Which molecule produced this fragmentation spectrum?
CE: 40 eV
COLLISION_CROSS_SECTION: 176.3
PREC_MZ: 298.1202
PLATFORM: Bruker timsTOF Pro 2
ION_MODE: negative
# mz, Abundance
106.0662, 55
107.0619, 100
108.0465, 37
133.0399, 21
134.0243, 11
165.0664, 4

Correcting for [M-H]-, the parent compound comes out at 298.1202 + 1.0073 = 299.1275 Da.
Within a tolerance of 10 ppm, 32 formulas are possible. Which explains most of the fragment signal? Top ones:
C9H17N9OS -0.7 ppm, 100%
C16H17N3O3 +1.6 ppm, 100%
C13H18FN3O4 -2.2 ppm, 100%
C11H18ClN7O +4.5 ppm, 100%
Result: C16H17N3O3 (+1.6 ppm, RDBE 10). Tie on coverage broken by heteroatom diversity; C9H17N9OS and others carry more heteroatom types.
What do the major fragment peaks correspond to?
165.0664 C8H9N2O2-, loss of C8H7NO
134.0243 C7H4NO2-, loss of C9H12N2O
133.0399 C7H5N2O-, loss of C9H11NO2
108.0465 C6H6NO-, loss of C10H10N2O2
107.0619 C6H7N2-, loss of C10H9NO3
106.0662 C7H8N-, loss of C9H8N2O3
Conclusion: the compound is NC(=O)COc1cccc(NC(=O)c2cc[nH]c2C2CC2)c1, formula C16H17N3O3.
